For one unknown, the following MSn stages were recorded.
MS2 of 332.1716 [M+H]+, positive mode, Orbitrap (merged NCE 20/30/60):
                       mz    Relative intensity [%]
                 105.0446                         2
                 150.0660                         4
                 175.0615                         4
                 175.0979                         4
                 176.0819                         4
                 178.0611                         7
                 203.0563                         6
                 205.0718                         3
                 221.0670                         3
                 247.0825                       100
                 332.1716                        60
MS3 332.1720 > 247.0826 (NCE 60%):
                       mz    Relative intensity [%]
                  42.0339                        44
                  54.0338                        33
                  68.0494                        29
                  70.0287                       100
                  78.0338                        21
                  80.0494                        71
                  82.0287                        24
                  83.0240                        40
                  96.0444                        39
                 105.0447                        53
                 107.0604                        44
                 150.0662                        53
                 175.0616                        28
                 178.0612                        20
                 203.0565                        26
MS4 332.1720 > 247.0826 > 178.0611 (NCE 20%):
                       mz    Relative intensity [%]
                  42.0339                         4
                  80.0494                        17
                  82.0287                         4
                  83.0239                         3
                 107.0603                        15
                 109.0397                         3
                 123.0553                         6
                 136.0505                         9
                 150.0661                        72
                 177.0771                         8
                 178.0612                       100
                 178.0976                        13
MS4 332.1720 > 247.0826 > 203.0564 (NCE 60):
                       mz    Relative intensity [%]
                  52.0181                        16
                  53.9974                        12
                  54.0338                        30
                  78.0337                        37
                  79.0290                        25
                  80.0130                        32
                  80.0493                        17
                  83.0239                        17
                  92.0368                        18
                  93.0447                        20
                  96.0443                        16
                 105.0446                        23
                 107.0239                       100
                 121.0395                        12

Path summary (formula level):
C16H22N5O3+ -(C5H11N)-> C11H11N4O3+ -(C2H4O)-> C9H7N4O2+
- Neutral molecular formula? C16H21N5O3
- Molecular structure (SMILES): Cc1cn2c(nc3c2c(=O)n(CCN2CCCCC2)c(=O)n3C)o1
